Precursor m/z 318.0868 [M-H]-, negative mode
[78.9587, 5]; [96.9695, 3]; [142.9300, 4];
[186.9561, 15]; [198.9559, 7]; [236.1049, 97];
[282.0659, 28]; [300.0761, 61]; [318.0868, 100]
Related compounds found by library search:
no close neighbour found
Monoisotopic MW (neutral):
319.0950
Neutral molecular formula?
C9H23NO7P2
Major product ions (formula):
300.0761 C9H20NO6P2-, 282.0659 C9H18NO5P2-, 236.1049 C9H19NO4P-, 198.9559 C3H5O6P2-, 186.9561 C2H5O6P2-, 142.9300 HO5P2-, 96.9695 H2O4P-, 78.9587 O3P-
Neutral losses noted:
H2O (water) to 300.0761, H4O2 (two waters) to 282.0659
Any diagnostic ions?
96.9695 = dihydrogen phosphate, 78.9587 = metaphosphate
Structure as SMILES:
CCCCCN(C)CCC(O)(P(=O)(O)O)P(=O)(O)O
What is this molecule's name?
Ibandronic Acid
MS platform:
Orbitrap ID-X
CE:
20% (normalized)
